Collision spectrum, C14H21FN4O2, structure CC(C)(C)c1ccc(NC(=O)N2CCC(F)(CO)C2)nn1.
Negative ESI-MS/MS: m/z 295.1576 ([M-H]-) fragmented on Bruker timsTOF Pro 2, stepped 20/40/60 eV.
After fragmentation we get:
80.0510 122
150.1036 256
176.0831 673
275.1517 999
295.1588 246
